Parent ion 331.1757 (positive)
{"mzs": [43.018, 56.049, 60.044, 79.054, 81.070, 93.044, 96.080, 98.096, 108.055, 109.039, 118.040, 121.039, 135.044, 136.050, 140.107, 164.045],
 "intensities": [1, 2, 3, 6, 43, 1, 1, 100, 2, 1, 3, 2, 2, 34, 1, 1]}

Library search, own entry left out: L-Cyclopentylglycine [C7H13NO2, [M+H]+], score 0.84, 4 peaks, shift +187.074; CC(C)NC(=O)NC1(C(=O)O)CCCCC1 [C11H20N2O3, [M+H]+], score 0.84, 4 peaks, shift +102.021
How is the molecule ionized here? [M+H]+
MONOISOTOPIC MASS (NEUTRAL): 330.1692
Top-ranked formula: C17H22N4O3
Give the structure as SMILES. CCOc1ncccc1-c1noc(C(NC(C)=O)C2CCCC2)n1
Which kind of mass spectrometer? Orbitrap ID-X
Which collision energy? 60% (normalized)
